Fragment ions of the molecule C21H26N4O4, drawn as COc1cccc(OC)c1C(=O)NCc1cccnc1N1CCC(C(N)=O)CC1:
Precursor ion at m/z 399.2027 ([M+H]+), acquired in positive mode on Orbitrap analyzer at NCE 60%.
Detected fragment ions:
#Product m/z, I(rel)
82.065, 7
107.060, 7
109.076, 10
110.060, 33
145.076, 6
150.031, 11
165.054, 60
173.107, 100
